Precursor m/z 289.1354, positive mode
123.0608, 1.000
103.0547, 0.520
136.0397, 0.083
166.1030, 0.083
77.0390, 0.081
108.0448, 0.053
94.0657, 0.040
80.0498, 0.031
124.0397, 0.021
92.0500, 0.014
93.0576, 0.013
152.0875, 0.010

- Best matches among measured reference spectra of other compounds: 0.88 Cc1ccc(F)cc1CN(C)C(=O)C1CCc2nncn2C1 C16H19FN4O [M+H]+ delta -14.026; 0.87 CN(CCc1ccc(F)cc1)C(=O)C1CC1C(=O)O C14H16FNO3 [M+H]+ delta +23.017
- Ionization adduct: [M+H]+
- Exact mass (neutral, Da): 288.1274
- Candidate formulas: C16H17FN2O2 (+2.5 ppm), C14H22FO3P (-3.2 ppm), C8H21FN4O4S (+4.8 ppm), C10H19F3N2O4 (-5.4 ppm), C11H23F2O4P (-7.2 ppm); 25 CHNOPSFCl formulas within 10 ppm
- Which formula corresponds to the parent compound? C16H17FN2O2
- Substructures: carboxylic acid, tertiary amine, benzene ring, pyridine, aryl fluoride
- SMILES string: CN(CCc1ccc(F)cc1)Cc1ncccc1C(=O)O
- Instrument: Bruker timsTOF Pro 2
- CE: 40 eV
- CCS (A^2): 160.7
